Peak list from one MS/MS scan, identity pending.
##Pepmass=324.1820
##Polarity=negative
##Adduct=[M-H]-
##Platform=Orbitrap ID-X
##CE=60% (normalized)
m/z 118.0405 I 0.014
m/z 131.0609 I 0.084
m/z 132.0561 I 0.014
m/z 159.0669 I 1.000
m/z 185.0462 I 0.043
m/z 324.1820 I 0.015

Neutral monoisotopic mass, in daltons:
325.1903
Looking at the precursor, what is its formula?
C18H22N5O-
Label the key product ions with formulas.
185.0462 C9H5N4O-; 159.0669 C8H7N4-; 131.0609 C8H7N2-
Which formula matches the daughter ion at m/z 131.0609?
C8H7N2-
Anyone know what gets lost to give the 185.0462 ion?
C9H17N
What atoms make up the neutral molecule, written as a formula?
C18H23N5O
What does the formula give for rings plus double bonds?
10
Please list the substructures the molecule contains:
amide; secondary amine; pyridine; pyrrolidine; pyrazole
Output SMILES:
O=C(CC1CNC2CCCCC12)Nc1cncc(-c2ccn[nH]2)c1
